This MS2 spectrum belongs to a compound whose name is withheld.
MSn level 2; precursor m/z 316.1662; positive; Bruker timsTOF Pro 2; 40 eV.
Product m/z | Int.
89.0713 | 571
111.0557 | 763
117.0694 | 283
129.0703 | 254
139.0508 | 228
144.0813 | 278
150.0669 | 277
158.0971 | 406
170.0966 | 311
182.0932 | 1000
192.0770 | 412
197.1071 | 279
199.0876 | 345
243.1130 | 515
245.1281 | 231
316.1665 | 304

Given [M+H]+, one obtains M = 316.1662 - 1.0073 = 315.1589 Da.
34 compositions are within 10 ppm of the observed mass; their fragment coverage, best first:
C17H21N3O3 +2.0 ppm, 100%
C11H22N7O2P +5.3 ppm, 100%
C10H18FN9O2 +6.9 ppm, 100%
C10H21N9OS -0.2 ppm, 81%
Coverage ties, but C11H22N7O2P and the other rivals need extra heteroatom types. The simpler C17H21N3O3 is right (+2.0 ppm; RDBE 9).
Fragment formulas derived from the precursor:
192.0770 C9H10N3O2+, loss of C8H12O
182.0932 C8H12N3O2+, loss of C9H10O
158.0971 C11H12N+, loss of C6H10N2O3
150.0669 C7H8N3O+, loss of C10H14O2
144.0813 C10H10N+, loss of C7H12N2O3
117.0694 C9H9+, loss of C8H13N3O3
111.0557 C5H7N2O+, loss of C12H15NO2
Likely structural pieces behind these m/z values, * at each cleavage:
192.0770 *Cc1nc(O)cc(N2CCOC(*)C2)n1
117.0694 *CC(*)c1ccccc1C
111.0557 *Cc1nc(*)cc(O)n1
Final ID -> COCc1nc(O)cc(N2CCOC(c3ccccc3C)C2)n1 | C17H21N3O3
